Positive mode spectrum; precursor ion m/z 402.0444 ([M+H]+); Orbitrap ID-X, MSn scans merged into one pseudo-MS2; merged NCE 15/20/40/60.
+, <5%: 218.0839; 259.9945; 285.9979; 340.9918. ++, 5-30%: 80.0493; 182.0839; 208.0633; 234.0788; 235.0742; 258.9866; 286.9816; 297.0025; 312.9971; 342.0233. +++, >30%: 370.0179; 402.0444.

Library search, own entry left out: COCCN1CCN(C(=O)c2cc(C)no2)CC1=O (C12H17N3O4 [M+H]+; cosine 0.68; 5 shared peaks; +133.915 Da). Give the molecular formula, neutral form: C18H16BrN3O3. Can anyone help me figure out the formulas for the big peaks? 370.0179 C17H13BrN3O2+, 312.9971 C15H10BrN2O+, 234.0788 C15H10N2O+. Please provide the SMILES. COC(=O)CCC1N=C(c2ccccn2)c2cc(Br)ccc2NC1=O.
